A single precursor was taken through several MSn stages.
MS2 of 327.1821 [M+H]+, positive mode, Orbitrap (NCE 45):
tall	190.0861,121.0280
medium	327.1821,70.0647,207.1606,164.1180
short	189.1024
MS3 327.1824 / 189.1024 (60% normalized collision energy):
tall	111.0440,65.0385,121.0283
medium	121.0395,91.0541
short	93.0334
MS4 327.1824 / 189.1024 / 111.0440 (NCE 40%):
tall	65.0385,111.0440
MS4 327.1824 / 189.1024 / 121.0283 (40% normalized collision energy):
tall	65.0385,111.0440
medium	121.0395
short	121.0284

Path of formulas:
C18H23N4O2+, minus C7H10N2O gives C11H13N2O+
{"formula": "C18H22N4O2", "smiles": "CC(C)c1nccc(N2CCN(C(=O)c3cccc(O)c3)CC2)n1"}
